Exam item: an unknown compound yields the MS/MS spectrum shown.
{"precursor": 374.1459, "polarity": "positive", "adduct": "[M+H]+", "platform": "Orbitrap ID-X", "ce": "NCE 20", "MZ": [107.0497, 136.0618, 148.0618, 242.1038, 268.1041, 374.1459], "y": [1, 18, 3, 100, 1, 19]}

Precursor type [M+H]+; M(neutral) = 374.1459 - 1.0073 = 373.1386 Da.
Within 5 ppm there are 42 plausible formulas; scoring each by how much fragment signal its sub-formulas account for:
C17H19N5O5 0.0 ppm, 100%
C11H20N9O4P +2.8 ppm, 100%
C18H15N9O -3.6 ppm, 100%
The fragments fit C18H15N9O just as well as C17H19N5O5, but the true formula is C17H19N5O5 (0.0 ppm, RDBE 11).
So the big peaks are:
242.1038 C12H12N5O+, loss of an anhydropentose (C5H8O4)
148.0618 C6H6N5+, loss of C11H14O5
136.0618 C5H6N5+, loss of C12H14O5; protonated adenine
Cleaved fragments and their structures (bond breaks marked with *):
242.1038 *n1cnc2c(NCc3ccc(O)cc3)ncnc21
148.0618 *CNc1ncnc2c1ncn2*
136.0618 *Nc1ncnc2c1ncn2*
Spectrum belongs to N6-(4-Hydroxybenzyl)-adenosine (C17H19N5O5); structure given as c1nc2c(NCc3ccc(O)cc3)ncnc2n1C1OC(CO)C(O)C1O.
Classification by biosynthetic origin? Carbohydrates > Nucleosides
